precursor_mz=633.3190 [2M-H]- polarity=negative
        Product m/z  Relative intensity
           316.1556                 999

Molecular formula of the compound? C18H23NO4
Major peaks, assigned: 316.1556 C18H22NO4-
Instrument: Bruker timsTOF Pro 2
CE: 20 eV
Collision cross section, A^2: 260.9
